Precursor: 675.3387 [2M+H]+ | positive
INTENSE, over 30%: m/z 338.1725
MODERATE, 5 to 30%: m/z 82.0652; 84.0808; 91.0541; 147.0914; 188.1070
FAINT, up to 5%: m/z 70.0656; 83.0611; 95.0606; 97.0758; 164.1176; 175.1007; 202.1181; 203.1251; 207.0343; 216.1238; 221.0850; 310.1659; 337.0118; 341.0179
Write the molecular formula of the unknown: C17H19N7O
Main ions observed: 338.1725 C17H20N7O+; 188.1070 C12H14NO+; 91.0541 C7H7+; 84.0808 C5H10N+; 82.0652 C5H8N+
How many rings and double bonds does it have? 12
Enter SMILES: O=C(Cc1ccccc1)N1CCC(CNc2ccc3nnnn3n2)C1
Which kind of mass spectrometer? Bruker timsTOF Pro 2
Which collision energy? 20/40/60 eV combined
Collision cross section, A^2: 243.1
